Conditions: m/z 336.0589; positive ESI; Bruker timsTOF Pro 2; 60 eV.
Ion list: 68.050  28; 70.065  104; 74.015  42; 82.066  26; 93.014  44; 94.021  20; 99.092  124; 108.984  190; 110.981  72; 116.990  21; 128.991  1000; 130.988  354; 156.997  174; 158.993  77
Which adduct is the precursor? [M+H]+
Exact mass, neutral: 335.0507
Molecular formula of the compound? C12H15ClFN3O3S
Can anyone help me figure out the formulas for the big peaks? 128.991 C6H3ClF+, 108.984 C6H2Cl+, 99.092 C5H11N2+, 93.014 C6H2F+, 70.065 C4H8N+
Connectivity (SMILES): NC(=O)N1CCCN(S(=O)(=O)c2cc(F)ccc2Cl)CC1
Best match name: 4-(2-chloro-5-fluorobenzenesulfonyl)-1,4-diazepane-1-carboxamide
